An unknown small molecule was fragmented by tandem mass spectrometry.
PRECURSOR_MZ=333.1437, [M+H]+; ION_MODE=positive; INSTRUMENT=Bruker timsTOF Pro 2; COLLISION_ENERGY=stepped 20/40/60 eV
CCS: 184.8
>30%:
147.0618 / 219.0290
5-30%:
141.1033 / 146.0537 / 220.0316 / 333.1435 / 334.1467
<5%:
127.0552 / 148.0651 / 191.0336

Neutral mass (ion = [M+H]+): 333.1437 - 1.0073 = 332.1364 Da.
Mass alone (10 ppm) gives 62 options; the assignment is C18H21FN2OS, error +1.7 ppm, RDBE 9.
Main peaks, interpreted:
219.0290 C12H8FOS+, loss of C6H14N2
141.1033 C7H13N2O+, loss of C11H9FS
Substructures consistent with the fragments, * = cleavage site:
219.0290 *C(=O)c1cc(C)c(-c2ccc(F)cc2)s1
141.1033 *C(=O)N1CCC(CNC)C1
The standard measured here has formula C18H21FN2OS and structure CNCC1CCN(C(=O)c2cc(C)c(-c3ccc(F)cc3)s2)C1.
